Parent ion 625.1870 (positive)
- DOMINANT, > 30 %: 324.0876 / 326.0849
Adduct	[2M+Na]+
Neutral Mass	301.0982
Formula	C16H16ClN3O
Fragments	324.0876 C16H16ClN3NaO+
Instrument	Bruker timsTOF Pro 2
Collision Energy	20/40/60 eV combined
Ccs	265.8
